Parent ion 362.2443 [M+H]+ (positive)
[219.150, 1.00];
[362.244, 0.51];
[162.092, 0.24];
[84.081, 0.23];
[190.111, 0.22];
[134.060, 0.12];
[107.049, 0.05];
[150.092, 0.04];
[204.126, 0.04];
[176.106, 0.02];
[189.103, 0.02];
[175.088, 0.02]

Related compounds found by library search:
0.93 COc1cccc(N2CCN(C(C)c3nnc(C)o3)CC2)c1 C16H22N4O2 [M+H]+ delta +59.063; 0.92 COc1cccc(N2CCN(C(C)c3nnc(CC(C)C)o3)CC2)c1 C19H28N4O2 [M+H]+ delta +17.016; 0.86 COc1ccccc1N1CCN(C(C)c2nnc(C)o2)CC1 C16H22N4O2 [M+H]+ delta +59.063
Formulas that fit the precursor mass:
C20H31N3O3 (+1.3 ppm), C10H29F2N9O3 (+2.4 ppm), C13H28FN9O2 (+5.6 ppm), C17H32F5NO (-9.4 ppm), C25H31NO (-9.8 ppm); 20 CHNOPSFCl formulas within 10 ppm
Candidate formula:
C20H31N3O3
Fragment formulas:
219.150 C13H19N2O+, 190.111 C11H14N2O+, 162.092 C10H12NO+, 134.060 C8H8NO+, 84.081 C5H10N+
Deduced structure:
C1C(C)OC(C)CN1C(=O)C(C)N1CCN(c2cccc(OC)c2)CC1
Which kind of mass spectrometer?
Bruker timsTOF Pro 2
CE:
stepped 20/40/60 eV
CCS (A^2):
196.1
